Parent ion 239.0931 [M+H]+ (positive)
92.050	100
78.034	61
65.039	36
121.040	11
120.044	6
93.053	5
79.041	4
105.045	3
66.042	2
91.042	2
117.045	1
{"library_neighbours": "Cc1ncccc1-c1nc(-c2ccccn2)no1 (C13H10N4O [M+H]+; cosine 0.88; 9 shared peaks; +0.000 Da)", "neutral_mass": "238.0855", "formula": "C13H10N4O", "fragments": "92.050 C6H6N+, 78.034 C5H4N+", "smiles": "Cc1ccncc1-c1nc(-c2ccccn2)no1", "instrument": "Bruker timsTOF Pro 2", "collision_energy": "60 eV", "ccs": "154.7"}
